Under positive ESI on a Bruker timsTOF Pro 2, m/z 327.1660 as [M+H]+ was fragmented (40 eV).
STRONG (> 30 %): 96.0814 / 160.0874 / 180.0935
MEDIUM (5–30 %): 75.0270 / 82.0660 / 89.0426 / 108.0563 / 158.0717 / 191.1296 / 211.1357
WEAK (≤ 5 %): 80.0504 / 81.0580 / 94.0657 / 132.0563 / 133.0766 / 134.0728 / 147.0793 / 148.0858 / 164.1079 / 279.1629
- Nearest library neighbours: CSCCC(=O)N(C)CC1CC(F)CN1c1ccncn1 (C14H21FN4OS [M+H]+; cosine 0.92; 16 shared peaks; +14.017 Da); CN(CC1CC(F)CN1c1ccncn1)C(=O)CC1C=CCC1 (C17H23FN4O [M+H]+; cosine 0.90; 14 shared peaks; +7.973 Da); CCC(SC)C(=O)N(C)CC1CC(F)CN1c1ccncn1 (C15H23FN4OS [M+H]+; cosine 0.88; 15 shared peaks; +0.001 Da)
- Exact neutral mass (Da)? 326.1577
- Formula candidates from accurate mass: C16H29Cl2FO (+2.4 ppm), C15H23FN4OS (+3.3 ppm), C15H26N4S2 (-3.6 ppm), C12H21F3N4O3 (+6.6 ppm); 37 CHNOPSFCl formulas within 10 ppm
- From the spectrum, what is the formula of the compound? C15H23FN4OS
- Main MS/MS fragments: 180.0935 C9H11FN3+, 160.0874 C9H10N3+, 96.0814 C6H10N+
- In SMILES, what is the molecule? n1cnccc1N1CC(F)CC1CN(C)C(=O)CC(C)SC
- Chemical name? N-{[(2S,4S)-4-fluoro-1-(pyrimidin-4-yl)pyrrolidin-2-yl]methyl}-N-methyl-3-(methylsulfanyl)butanamide
